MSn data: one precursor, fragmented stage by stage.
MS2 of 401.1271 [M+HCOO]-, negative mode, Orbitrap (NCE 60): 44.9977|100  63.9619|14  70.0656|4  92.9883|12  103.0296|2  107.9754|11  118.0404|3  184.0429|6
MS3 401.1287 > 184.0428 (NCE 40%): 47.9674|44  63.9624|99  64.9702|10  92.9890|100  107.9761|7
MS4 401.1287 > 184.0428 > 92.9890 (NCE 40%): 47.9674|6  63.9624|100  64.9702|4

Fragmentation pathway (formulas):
C19H21N4O4S- -(C11H11N3O2)-> C8H10NO2S- -(C7H7)-> CH3NO2S-
{"formula": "C18H20N4O2S", "smiles": "CN(C1CCN(c2ccc(C#N)nc2)C1)S(=O)(=O)Cc1ccccc1", "name": "N-[1-(6-cyanopyridin-3-yl)pyrrolidin-3-yl]-N-methyl-1-phenylmethanesulfonamide"}
